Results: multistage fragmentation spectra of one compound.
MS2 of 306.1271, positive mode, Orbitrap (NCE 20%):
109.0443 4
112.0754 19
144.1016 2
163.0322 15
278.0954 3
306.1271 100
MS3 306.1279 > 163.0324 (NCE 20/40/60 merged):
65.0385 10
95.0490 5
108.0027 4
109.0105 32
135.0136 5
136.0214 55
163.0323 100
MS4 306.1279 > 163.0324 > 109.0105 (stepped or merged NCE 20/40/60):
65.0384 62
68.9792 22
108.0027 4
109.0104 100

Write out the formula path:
C15H20N3O2S+ -(C7H13NO2)-> C8H7N2S+ -(C2H2N2)-> C6H5S+
{"adduct": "[M+H]+", "formula": "C15H19N3O2S", "smiles": "COCCCNC(=O)C1CN(c2nc3ccccc3s2)C1"}
